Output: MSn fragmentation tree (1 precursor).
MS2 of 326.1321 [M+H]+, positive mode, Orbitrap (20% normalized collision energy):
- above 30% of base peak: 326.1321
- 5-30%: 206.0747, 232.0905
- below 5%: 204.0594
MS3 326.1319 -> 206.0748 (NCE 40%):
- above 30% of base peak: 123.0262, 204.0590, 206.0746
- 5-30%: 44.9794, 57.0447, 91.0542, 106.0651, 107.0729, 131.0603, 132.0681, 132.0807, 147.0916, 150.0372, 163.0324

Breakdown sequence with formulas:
C18H20N3OS+ -(C8H8O)-> C10H12N3S+
FORMULA	C18H19N3OS
SMILES	Cc1cccc(-n2c(C)nnc2SCCOc2ccccc2)c1
